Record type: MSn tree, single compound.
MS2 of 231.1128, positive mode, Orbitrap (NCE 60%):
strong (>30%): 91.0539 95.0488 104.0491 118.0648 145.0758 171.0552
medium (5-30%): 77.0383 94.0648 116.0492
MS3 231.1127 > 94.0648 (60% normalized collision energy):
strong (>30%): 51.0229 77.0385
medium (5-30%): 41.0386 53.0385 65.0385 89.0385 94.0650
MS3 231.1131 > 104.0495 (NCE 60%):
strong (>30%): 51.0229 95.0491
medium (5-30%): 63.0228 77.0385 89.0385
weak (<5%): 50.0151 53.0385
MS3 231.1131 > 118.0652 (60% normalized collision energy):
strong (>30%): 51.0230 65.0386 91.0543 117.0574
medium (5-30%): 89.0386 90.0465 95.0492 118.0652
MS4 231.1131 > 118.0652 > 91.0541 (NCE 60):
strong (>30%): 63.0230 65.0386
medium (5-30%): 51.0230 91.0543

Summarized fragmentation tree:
C13H15N2O2+ -(C7H7NO2)-> C6H8N+
1. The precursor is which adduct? [M+H]+
2. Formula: C13H14N2O2
3. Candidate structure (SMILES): CC(C)c1c(C(=O)O)cnn1-c1ccccc1
